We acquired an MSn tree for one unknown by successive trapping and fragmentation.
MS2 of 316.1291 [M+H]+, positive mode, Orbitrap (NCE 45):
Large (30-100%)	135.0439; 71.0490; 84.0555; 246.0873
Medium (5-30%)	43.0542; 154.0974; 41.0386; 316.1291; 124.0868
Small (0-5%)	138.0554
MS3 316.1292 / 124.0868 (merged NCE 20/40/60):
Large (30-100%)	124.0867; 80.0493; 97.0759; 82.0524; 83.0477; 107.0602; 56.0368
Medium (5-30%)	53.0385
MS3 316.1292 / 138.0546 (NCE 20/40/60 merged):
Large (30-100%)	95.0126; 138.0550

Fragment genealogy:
C16H18N3O4+, minus C10H8O4 gives C6H10N3+
C16H18N3O4+, minus C9H10N2O2 gives C7H8NO2+
{"formula": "C16H17N3O4", "smiles": "O=C(Cc1ccc2c(c1)OCO2)Nc1cnn(C2CCOC2)c1"}
